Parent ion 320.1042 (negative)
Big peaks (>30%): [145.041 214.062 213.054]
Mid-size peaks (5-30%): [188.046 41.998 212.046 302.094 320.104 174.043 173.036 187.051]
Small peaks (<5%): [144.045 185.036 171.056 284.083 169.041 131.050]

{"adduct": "[M-H]-", "candidate_formulas": "C18H15N3O3 (+0.4 ppm), C11H20F4NO3P (-0.7 ppm), C15H19ClF3NO (+2.3 ppm); 25 CHNOPSFCl formulas within 5 ppm", "formula": "C18H15N3O3", "rdbe": "13", "smiles": "O=C(NC1COc2ccccc2C1)c1n[nH]c(=O)c2ccccc12", "instrument": "Orbitrap ID-X", "collision_energy": "NCE 30%"}
